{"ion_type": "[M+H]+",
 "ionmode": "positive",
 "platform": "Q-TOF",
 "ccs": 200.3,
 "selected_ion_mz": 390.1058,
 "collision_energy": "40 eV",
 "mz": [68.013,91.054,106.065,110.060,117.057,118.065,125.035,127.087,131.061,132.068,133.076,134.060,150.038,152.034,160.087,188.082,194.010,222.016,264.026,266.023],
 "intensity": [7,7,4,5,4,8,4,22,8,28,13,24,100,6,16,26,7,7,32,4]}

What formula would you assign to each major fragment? 264.026 C11H10N3OS2+; 222.016 C9H8N3S2+; 133.076 C8H9N2+; 132.068 C8H8N2+; 131.061 C8H7N2+; 127.087 C6H11N2O+; 91.054 C7H7+; 68.013 C3H2NO+. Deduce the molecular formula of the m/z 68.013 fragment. C3H2NO+. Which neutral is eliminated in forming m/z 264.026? C6H10N2O. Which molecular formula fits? C17H19N5O2S2. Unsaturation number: 11. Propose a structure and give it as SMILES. Cc1ccccc1Nc1nnc(SCC(=O)Nc2cc(C(C)C)no2)s1. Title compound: 2-({5-[(2-methylphenyl)amino]-1,3,4-thiadiazol-2-yl}sulfanyl)-N-[3-(propan-2-yl)-1,2-oxazol-5-yl]acetamide.
